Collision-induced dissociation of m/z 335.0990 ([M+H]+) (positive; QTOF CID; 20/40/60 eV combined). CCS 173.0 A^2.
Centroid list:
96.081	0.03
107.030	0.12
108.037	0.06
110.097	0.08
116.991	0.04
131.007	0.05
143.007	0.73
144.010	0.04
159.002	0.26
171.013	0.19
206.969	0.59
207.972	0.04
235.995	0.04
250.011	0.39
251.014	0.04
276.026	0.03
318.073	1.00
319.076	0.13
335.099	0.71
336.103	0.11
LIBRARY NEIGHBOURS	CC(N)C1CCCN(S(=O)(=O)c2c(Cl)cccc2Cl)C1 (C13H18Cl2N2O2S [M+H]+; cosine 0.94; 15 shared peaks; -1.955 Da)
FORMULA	C14H20ClFN2O2S
RDBE	5
SMILES	Cc1cc(S(=O)(=O)N2CCCC(C(C)N)C2)c(Cl)cc1F
